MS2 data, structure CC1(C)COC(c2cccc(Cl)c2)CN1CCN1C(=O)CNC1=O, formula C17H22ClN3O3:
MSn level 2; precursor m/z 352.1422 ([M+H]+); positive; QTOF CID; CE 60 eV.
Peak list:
99.056 1.00 = C4H7N2O+, 127.051 0.38 = C5H7N2O2+, 138.024 0.22 = C8H7Cl+, 103.055 0.20 = C8H7+, 153.035 0.12, 118.066 0.12 = C8H8N+, 119.073 0.07 = C8H9N+, 154.043 0.06 = C8H9ClN+, 128.063 0.04, 152.027 0.04 = C8H7ClN+, 91.055 0.03 = C7H7+, 117.058 0.03 = C8H7N+, 130.066 0.03 = C9H8N+, 77.039 0.03 = C6H5+
